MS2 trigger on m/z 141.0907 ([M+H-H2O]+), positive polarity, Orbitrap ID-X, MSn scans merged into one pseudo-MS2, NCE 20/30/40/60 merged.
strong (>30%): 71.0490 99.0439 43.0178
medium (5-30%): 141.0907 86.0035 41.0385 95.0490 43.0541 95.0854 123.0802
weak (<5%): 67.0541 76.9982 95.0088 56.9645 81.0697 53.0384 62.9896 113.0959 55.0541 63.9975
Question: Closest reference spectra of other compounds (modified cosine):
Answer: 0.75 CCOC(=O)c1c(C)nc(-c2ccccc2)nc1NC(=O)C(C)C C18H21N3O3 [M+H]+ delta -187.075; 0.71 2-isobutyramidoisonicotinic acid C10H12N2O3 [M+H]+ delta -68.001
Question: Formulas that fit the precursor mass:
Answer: C8H14O3 (-1.9 ppm)
Question: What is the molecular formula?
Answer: C8H14O3
Question: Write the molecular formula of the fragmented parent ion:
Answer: C8H13O2+
Question: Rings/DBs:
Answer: 2
Question: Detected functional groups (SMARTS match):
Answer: carboxylic acid
Question: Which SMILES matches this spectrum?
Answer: CC(CC1CCCO1)C(=O)O
